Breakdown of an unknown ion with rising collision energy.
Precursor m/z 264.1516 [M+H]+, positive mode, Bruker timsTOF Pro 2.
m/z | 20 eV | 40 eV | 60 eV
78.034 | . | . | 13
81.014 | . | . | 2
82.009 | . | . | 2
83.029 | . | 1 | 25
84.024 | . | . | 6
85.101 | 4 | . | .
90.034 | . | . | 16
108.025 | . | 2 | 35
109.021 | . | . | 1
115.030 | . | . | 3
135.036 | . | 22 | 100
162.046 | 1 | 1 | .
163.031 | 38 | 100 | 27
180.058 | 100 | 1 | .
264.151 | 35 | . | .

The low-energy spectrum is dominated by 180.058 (C8H7FN3O+), the high-energy spectrum by 135.036 (C7H4FN2+).
Q: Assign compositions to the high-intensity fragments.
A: 180.058 C8H7FN3O+; 163.031 C8H4FN2O+; 135.036 C7H4FN2+
Q: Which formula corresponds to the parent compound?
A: C14H18FN3O
Q: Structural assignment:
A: c1cccn2c(F)c(C(=O)NC(C)C(C)(C)C)nc12
